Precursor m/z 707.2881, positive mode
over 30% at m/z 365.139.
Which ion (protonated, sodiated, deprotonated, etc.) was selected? [2M+Na]+. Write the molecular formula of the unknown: C18H19FN4O2. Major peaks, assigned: 365.139 C18H19FN4NaO2+. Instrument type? Bruker timsTOF Pro 2. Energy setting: 20 eV. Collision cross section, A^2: 251.8.
